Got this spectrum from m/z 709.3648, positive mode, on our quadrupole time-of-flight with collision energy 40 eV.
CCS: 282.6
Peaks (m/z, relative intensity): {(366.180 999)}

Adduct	[2M+Na]+
Neutral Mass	343.1896
Formula	C19H25N3O3
